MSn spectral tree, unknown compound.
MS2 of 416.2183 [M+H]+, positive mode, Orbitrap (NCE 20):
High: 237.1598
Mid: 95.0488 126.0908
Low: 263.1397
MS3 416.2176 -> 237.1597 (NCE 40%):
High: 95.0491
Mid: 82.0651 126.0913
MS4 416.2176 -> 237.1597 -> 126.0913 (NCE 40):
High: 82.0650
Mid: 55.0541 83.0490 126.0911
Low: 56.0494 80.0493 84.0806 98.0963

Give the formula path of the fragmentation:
C22H30N3O5+ -(C9H9NO3)-> C13H21N2O2+ -(C6H9NO)-> C7H12NO+
Formula	C22H29N3O5
Smiles	C(NC(=O)CC1CCN(C(=O)c2[nH]c(C)c(C(=O)OC)c2C)CC1)c1ccc(C)o1
